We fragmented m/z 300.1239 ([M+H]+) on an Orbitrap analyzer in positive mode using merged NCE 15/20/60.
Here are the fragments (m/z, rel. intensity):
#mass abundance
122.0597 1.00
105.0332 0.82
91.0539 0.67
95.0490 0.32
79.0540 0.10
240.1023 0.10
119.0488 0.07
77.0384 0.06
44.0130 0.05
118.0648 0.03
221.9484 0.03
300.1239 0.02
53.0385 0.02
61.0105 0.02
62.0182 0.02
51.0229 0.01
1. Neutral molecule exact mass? 299.1158
2. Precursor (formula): C17H18NO4+
3. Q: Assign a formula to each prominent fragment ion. 122.0597 C7H8NO+; 105.0332 C7H5O+; 91.0539 C7H7+
4. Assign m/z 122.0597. C7H8NO+
5. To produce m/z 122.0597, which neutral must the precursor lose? C10H10O3
6. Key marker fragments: 105.0332 = benzoyl; 91.0539 = benzyl/tropylium; 77.0384 = phenyl
7. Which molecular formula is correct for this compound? C17H17NO4
8. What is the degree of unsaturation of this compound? 10
9. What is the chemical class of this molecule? Benzoic acids and derivatives
10. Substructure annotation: ester, amide, alcohol, methoxy, benzene ring
11. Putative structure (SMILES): COC(=O)C(O)C(NC(=O)c1ccccc1)c1ccccc1
